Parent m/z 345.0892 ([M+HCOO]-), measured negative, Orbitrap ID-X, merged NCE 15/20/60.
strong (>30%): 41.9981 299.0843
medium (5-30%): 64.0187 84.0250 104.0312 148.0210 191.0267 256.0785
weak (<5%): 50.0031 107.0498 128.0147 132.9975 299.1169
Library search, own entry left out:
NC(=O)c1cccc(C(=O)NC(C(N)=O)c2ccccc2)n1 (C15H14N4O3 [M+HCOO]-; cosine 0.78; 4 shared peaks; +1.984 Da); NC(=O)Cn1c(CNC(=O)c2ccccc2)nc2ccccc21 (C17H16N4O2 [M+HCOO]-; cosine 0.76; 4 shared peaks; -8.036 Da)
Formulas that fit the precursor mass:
C13H18Cl2N4 (+0.5 ppm), C12H12N8S (+1.4 ppm), C13H14F2N2O4 (-3.9 ppm); 25 CHNOPSFCl formulas within 5 ppm
Formula:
C13H14F2N2O4
Assign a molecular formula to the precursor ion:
C14H15F2N2O6-
Give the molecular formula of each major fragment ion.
299.0843 C13H13F2N2O4-; 256.0785 C12H12F2NO3-; 132.9975 C4HF2NO2-; 104.0312 C4H4F2N-; 84.0250 C4H3FN-; 50.0031 C3N-; 41.9981 CNO-
SMILES:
NC(=O)C(F)(F)C1(O)CN(C(=O)OCc2ccccc2)C1
